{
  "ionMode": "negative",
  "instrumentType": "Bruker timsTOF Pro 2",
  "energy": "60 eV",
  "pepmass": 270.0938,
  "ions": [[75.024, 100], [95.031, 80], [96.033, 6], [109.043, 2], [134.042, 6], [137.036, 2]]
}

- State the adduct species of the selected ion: [M-H]-
- Molecular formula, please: C16H14FNO2
- Label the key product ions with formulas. 134.042 C8H5FN-; 95.031 C6H4F-; 75.024 C6H3-
- Moieties: amide; benzene ring; aryl fluoride
- Assigned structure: c1cccc(C2(NC(=O)c3cccc(F)c3)COC2)c1
